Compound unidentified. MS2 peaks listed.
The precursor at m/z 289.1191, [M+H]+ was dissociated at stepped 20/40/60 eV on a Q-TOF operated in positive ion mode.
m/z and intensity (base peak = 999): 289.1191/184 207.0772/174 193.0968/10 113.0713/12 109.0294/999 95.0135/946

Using [M+H]+, the arithmetic 289.1191 - 1.0073 gives 288.1118 Da for M.
We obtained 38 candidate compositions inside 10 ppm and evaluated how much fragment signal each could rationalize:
C8H16N8O2S +0.5 ppm, 100%
C12H17FN2O5 -1.1 ppm, 100%
C15H16N2O4 +2.8 ppm, 100%
C10H17ClN6O2 +5.8 ppm, 100%
Fragment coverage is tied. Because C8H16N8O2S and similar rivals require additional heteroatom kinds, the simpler C15H16N2O4 is chosen (+2.8 ppm; RDBE 9).
Key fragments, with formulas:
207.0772 C10H11N2O3+, loss of C5H6O
109.0294 C6H5O2+, loss of C9H12N2O2
95.0135 C5H3O2+, loss of C10H14N2O2
Likely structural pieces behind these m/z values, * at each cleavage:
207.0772 *C(=O)N1CCN(C(=O)c2ccoc2)CC1
109.0294 *C(=O)c1ccc(C)o1
95.0135 *C(=O)c1ccoc1
On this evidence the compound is 1-(furan-3-carbonyl)-4-(5-methylfuran-2-carbonyl)piperazine (C15H16N2O4), SMILES Cc1ccc(C(=O)N2CCN(C(=O)c3ccoc3)CC2)o1.
